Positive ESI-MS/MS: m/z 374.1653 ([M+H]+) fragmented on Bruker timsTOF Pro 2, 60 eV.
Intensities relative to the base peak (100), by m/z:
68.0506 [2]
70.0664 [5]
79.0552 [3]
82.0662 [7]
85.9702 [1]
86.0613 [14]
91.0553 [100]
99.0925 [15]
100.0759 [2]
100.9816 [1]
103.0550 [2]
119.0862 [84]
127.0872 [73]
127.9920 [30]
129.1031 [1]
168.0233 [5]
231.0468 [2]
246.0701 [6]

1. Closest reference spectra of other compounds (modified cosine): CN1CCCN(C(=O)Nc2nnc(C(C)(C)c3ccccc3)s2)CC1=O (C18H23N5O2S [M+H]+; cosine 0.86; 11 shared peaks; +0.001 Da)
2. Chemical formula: C18H23N5O2S
3. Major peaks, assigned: 127.9920 C3H2N3OS+; 127.0872 C6H11N2O+; 119.0862 C9H11+
4. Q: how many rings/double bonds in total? 10
5. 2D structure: CC1C(=O)N(C)CCN1C(=O)Nc1nnc(C(C)(C)c2ccccc2)s1
